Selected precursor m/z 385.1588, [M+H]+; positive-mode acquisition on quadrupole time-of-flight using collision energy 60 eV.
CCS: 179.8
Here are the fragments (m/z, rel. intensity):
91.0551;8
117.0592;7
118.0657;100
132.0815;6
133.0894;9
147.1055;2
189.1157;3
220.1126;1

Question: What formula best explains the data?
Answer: C21H24N2O3S
Question: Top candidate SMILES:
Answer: CC(=O)N1CCc2ccc(S(=O)(=O)N3c4ccccc4CC3C)cc2CC1
Question: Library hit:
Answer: 1-{7-[(2-methyl-2,3-dihydro-1H-indol-1-yl)sulfonyl]-2,3,4,5-tetrahydro-1H-3-benzazepin-3-yl}ethan-1-one
